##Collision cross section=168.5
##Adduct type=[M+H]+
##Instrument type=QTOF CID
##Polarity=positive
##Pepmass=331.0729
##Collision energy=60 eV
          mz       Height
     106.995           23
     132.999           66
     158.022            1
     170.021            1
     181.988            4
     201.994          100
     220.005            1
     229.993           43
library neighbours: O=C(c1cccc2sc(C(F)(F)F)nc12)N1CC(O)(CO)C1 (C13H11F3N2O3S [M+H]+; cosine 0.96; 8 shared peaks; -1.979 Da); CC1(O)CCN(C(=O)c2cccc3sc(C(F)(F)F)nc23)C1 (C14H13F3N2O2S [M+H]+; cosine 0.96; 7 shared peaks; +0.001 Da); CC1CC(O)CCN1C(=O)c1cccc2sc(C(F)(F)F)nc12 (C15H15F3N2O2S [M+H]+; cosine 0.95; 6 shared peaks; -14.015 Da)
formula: C14H13F3N2O2S
fragments: 201.994 C8H3F3NS+
groups: amide; benzene ring; thiazole; trifluoromethyl
smiles: CCOC1CN(C(=O)c2cccc3sc(C(F)(F)F)nc23)C1
name: 4-(3-ethoxyazetidine-1-carbonyl)-2-(trifluoromethyl)-1,3-benzothiazole
